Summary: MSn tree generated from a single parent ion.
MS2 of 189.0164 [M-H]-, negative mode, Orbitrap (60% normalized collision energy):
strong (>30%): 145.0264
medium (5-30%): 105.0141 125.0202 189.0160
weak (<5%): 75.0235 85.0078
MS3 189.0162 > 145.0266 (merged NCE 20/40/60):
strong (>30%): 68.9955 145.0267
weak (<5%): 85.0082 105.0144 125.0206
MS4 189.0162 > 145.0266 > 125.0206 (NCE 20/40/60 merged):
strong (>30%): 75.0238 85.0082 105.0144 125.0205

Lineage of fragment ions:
C8H4F3O2- -(CO2)-> C7H4F3- -(FH)-> C7H3F2-
Composition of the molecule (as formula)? C8H5F3O2. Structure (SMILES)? O=C(O)c1ccc(C(F)(F)F)cc1. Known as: 4-(Trifluoromethyl)benzoic acid.
